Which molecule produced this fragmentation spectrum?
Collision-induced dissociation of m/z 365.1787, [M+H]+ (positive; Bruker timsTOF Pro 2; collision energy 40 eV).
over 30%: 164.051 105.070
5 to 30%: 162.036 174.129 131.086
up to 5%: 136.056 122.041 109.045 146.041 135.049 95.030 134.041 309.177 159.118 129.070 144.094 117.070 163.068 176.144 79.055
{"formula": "C21H21FN4O", "smiles": "Cc1ccccc1C1CCN(C(=O)c2cn(-c3ccc(F)cc3)nn2)CC1"}
